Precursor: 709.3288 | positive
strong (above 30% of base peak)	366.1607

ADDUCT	[2M+Na]+
NEUTRAL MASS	343.1696
FORMULA	C19H22FN3O2
INSTRUMENT	Bruker timsTOF Pro 2
COLLISION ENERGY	stepped 20/40/60 eV
CCS	271.9
